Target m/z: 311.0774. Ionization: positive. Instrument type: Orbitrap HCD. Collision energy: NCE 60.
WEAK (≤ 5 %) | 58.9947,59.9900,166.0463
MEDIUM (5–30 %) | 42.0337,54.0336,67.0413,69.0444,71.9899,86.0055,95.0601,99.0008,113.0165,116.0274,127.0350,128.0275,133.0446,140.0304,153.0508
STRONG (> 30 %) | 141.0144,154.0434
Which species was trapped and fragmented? [M+H]+. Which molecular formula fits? C13H12F2N4OS. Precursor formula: C13H13F2N4OS+. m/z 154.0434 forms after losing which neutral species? C7H5F2NO. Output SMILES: Cc1nnc(N2CC(NC(=O)c3c(F)cccc3F)C2)s1. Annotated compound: 2,6-Difluoro-N-[1-(5-methyl-1,3,4-thiadiazol-2-yl)azetidin-3-yl]benzamide.
